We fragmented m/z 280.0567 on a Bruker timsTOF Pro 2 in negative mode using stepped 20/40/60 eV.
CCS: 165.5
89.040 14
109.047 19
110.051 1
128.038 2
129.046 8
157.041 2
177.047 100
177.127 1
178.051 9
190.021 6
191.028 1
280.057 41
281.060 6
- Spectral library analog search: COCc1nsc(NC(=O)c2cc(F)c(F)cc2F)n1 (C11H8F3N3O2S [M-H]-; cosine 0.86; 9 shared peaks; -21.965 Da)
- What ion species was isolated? [M-H]-
- Molecule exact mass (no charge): 281.0634
- Formulas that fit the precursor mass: C6H11F4N3O5 (+1.8 ppm), C12H12FN3O2S (+2.0 ppm), C11H11N3O6 (-2.9 ppm), C7H13ClFN7S (+5.0 ppm), C7H15N5O3S2 (+8.3 ppm); 38 CHNOPSFCl formulas within 10 ppm
- State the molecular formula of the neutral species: C12H12FN3O2S
- m/z 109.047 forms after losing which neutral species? C5H5N3O2S
- What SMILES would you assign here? COCc1nsc(NC(=O)c2cc(C)ccc2F)n1
- What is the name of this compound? 2-fluoro-N-[3-(methoxymethyl)-1,2,4-thiadiazol-5-yl]-5-methylbenzamide
